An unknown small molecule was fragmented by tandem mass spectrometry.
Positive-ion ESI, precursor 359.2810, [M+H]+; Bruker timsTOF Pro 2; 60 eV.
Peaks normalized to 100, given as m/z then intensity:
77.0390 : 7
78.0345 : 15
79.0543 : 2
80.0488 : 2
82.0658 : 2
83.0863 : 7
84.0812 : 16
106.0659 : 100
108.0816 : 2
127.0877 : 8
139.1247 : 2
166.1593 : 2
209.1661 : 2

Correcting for [M+H]+, the parent compound comes out at 359.2810 - 1.0073 = 358.2737 Da.
Candidate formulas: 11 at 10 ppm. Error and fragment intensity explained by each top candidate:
C21H34N4O +1.3 ppm, 95%
C18H35FN4O2 -1.9 ppm, 23%
C19H39N2O2P -3.3 ppm, 22%
C14H31FN10 +5.6 ppm, 91%
With C21H34N4O, the peak at m/z 127.0877 becomes C6H11N2O+; with C14H31FN10 it stays unassigned.
Fragment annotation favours C21H34N4O, with a +1.3 ppm error and RDBE of 7.
Given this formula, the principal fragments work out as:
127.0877 C6H11N2O+, loss of C15H24N2
106.0659 C7H8N+, loss of C14H27N3O
84.0812 C5H10N+, loss of C16H25N3O; tetrahydropyridinium (piperidine type)
78.0345 C5H4N+, loss of C16H31N3O
77.0390 C6H5+, loss of C15H30N4O
Each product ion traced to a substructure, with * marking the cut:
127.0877 *C(=O)NC1CCN(*)CC1
106.0659 *C(C)c1cccnc1
84.0812 *C1CCN(*)CC1
78.0345 *c1cccnc1
Compound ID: 1-(1-cyclohexylpiperidin-4-yl)-3-ethyl-3-[1-(pyridin-3-yl)ethyl]urea; molecular formula C21H34N4O; SMILES CCN(C(=O)NC1CCN(C2CCCCC2)CC1)C(C)c1cccnc1
